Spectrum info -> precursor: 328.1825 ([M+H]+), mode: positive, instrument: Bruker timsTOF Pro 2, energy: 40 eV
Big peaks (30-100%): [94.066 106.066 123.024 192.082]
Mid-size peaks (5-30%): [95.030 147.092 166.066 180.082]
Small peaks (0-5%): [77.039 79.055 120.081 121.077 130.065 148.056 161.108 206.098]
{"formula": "C19H22FN3O", "fragments": "192.082 C11H11FNO+; 123.024 C7H4FO+; 94.066 C6H8N+", "diagnostic_ions": "77.039 = phenyl", "smiles": "Cc1cnccc1CN1CCCN(C(=O)c2cccc(F)c2)CC1"}
